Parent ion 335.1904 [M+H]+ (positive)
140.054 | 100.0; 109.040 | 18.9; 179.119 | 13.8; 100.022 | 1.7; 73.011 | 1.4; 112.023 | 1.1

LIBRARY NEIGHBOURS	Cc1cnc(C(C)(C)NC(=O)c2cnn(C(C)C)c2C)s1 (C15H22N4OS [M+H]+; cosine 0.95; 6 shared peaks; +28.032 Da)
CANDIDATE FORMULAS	C17H26N4OS (+1.2 ppm), C19H27ClN2O (+5.8 ppm), C13H26N4O6 (-6.3 ppm), C9H22F4N8O (-6.4 ppm), C9H25ClF2N8O (+7.0 ppm); 29 CHNOPSFCl formulas within 10 ppm
FORMULA	C17H26N4OS
RDBE	7
SMILES	CCC(CC)n1nc(C(=O)NC(C)(C)c2nc(C)cs2)cc1C
INSTRUMENT	Bruker timsTOF Pro 2
COLLISION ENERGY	40 eV
CCS	184.9
